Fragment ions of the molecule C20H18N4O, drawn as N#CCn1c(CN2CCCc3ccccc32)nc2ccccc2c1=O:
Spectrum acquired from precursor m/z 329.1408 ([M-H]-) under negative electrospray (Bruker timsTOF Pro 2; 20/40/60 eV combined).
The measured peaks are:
mz=116.0372; height=7 / mz=145.0401; height=19 / mz=170.0366; height=11 / mz=196.0524; height=17 / mz=260.0833; height=17 / mz=289.1236; height=8 / mz=302.1310; height=44 / mz=329.1423; height=100
CCS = 181.1
